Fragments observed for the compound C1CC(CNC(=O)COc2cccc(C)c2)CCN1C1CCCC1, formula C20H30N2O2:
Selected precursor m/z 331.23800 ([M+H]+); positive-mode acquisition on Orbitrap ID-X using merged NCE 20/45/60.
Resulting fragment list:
69.06953: 0.05
96.08043: 0.04
98.09610: 0.49
121.06447: 0.04
166.15888: 0.18
195.14908: 0.02
246.14897: 0.04
263.17546: 0.08
331.23777: 1.00
